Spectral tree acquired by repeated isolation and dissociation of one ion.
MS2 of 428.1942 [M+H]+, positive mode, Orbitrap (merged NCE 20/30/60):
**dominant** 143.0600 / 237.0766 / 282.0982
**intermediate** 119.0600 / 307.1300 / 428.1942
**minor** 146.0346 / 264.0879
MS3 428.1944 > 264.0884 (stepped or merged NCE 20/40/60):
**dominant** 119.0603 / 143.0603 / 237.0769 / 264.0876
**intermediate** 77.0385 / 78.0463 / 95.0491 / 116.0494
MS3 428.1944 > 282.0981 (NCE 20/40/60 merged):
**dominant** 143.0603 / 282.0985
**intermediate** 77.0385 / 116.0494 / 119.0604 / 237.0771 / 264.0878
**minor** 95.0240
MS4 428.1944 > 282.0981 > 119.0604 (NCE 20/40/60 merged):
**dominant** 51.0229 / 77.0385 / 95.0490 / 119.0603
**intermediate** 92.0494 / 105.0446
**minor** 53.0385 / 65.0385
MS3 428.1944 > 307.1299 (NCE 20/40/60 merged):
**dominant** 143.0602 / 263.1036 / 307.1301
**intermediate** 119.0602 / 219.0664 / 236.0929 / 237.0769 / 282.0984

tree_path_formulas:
C22H22N9O+ -(C8H12N4)-> C14H10N5O+
C22H22N9O+ -(C6H7N3)-> C16H15N6O+
Formula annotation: C22H21N9O. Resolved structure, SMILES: O=C(c1cn(-c2cc(Nc3ccccc3)ncn2)cn1)N1CCN(c2ncccn2)CC1. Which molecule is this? N-PHENYL-6-{4-[4-(PYRIMIDIN-2-YL)PIPERAZINE-1-CARBONYL]-1H-IMIDAZOL-1-YL}PYRIMIDIN-4-AMINE.
